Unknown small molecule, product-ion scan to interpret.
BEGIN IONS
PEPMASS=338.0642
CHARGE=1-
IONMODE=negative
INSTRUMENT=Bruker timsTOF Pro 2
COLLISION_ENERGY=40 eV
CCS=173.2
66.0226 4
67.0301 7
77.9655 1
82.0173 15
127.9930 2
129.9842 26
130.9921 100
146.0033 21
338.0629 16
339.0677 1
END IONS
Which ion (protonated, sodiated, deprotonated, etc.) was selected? [M-H]-. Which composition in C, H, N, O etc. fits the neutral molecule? C14H17N3O3S2. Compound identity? 1-(1H-imidazole-2-sulfonyl)-4',5'-dihydrospiro[piperidine-4,7'-thieno[2,3-c]pyran]. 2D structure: c1cnc(S(=O)(=O)N2CCC3(CC2)OCCc2ccsc23)[nH]1.
